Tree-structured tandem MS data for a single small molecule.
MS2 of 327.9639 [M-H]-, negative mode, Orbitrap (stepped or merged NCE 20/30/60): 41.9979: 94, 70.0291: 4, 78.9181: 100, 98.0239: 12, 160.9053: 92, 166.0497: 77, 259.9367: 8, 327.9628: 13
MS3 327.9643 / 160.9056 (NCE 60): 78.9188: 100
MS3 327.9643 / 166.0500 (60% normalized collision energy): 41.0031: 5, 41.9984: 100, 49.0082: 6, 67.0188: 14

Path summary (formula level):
C12H11BrNO3S-, minus C8H9NO3 gives C4H2BrS-
C12H11BrNO3S-, minus C4H3BrS gives C8H8NO3-
Write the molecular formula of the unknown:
C12H12BrNO3S
Resolved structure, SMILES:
CC(O)(CNC(=O)c1cc(Br)cs1)c1ccco1
